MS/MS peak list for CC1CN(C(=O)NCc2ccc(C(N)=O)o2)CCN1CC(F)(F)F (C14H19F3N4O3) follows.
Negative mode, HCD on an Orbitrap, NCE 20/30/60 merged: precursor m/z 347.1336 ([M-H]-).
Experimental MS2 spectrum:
BIG PEAKS (> 30 %) | 41.9980 [CNO-]; 165.0299 [C7H5N2O3-]; 327.1275 [C14H17F2N4O3-]; 347.1338 [C14H18F3N4O3-]
MID-SIZE PEAKS (5–30 %) | 66.0343 [C4H4N-]; 68.9952 [CF3-]; 110.0243 [C5H4NO2-]
